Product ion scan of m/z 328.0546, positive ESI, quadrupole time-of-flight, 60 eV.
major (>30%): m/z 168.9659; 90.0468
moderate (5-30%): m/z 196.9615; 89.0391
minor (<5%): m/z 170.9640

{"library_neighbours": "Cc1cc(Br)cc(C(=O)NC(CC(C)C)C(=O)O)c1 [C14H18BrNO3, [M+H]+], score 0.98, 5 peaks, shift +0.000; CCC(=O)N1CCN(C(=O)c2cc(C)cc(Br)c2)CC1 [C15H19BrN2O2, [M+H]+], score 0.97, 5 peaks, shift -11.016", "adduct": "[M+H]+", "formula": "C14H18BrNO3", "smiles": "COC1CC(CO)N(C(=O)c2cc(Br)ccc2C)C1", "name": "[(2S,4S)-1-(5-bromo-2-methylbenzoyl)-4-methoxypyrrolidin-2-yl]methanol"}
